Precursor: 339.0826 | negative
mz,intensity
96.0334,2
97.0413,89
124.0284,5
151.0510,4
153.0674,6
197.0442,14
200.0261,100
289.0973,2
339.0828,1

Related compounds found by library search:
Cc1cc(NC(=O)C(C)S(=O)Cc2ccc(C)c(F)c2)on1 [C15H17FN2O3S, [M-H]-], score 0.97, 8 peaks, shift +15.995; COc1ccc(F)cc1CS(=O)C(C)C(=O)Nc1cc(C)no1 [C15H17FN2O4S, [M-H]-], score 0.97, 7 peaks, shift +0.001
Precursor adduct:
[M-H]-
Formula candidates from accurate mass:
C16H21O4PS (+0.2 ppm), C15H17FN2O4S (+1.7 ppm), C10H12F4N6O3 (-2.4 ppm), C13H20ClF2N2O2P (-5.9 ppm); 96 CHNOPSFCl formulas within 10 ppm
Empirical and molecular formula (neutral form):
C15H17FN2O4S
Parent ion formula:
C15H16FN2O4S-
Q: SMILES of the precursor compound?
c1c(C)noc1NC(=O)C(C)S(=O)Cc1ccc(OC)c(F)c1
Instrument:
Bruker timsTOF Pro 2
Collision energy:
20 eV
CCS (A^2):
179.8
